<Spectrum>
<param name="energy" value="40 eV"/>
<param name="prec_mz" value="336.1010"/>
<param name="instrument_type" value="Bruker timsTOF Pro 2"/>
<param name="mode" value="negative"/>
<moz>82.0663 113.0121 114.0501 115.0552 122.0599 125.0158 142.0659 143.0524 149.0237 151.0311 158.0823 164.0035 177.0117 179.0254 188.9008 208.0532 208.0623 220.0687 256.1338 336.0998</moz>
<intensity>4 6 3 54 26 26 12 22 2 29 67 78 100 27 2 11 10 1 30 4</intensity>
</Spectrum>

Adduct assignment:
[M-H]-
Q: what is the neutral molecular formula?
C17H20ClNO4
Molecular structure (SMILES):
O=C(O)CN(C(=O)C1CC1c1ccccc1Cl)C1CCOCC1
Putative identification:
2-{1-[2-(2-chlorophenyl)cyclopropyl]-N-(oxan-4-yl)formamido}acetic acid
